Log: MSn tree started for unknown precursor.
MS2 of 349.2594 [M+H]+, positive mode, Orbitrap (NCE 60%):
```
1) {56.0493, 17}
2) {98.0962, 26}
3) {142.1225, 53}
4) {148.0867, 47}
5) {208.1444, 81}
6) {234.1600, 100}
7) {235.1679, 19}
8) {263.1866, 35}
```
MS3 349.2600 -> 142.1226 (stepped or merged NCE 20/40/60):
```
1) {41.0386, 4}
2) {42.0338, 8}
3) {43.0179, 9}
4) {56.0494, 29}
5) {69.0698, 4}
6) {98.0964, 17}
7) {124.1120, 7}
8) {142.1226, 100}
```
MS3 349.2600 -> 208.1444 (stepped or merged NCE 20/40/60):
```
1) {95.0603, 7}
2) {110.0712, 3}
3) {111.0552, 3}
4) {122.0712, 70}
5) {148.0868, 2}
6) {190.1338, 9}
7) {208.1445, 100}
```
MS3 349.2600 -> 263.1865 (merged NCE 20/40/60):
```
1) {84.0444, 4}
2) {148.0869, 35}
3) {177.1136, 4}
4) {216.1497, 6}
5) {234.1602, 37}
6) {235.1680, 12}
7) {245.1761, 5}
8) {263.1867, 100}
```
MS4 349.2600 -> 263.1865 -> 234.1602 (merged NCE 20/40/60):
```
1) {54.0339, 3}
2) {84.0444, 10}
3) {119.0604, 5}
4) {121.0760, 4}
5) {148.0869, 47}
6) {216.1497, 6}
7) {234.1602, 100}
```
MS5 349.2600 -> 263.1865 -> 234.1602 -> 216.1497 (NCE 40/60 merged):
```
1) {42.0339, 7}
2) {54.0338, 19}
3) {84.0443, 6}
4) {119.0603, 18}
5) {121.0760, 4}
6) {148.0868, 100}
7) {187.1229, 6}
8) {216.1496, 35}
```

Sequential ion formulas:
C19H33N4O2+ -(C11H17N3O)-> C8H16NO+
C19H33N4O2+ -(C8H15NO)-> C11H18N3O+
C19H33N4O2+ -(C5H10O)-> C14H23N4O+ -(CH3N)-> C13H20N3O+ -(H2O)-> C13H18N3+
Question: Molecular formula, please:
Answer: C19H32N4O2
Question: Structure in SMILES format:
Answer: Cc1cc(N2CCC(C)(O)CC2)nc(C(C)N2CCC(C)(O)CC2)n1
